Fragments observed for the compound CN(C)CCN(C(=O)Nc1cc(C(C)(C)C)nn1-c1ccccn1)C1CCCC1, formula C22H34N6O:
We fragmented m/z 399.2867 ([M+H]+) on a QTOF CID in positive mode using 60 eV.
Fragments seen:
72.082 3
78.035 23
112.113 6
131.061 5
144.056 31
160.052 4
186.103 3
187.062 79
213.078 8
227.094 17
228.101 23
243.125 100
CCS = 208.5
